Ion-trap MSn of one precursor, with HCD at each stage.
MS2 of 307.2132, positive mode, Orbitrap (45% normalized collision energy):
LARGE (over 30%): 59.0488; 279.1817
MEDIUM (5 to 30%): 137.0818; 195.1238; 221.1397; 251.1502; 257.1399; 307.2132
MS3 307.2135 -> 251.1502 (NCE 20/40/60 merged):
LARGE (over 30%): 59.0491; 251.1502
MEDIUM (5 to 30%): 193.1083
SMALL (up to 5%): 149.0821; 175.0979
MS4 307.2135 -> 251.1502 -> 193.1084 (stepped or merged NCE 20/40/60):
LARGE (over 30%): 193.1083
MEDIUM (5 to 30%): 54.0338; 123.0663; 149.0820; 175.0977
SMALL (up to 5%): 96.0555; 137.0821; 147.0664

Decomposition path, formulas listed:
C16H27N4O2+ -(C4H8)-> C12H19N4O2+ -(C3H6O)-> C9H13N4O+
Fragmented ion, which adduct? [M+H]+
From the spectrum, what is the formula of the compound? C16H26N4O2
Give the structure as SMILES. COCCn1c(C2CCC2)nnc1N1CCOC2(CCC2)C1
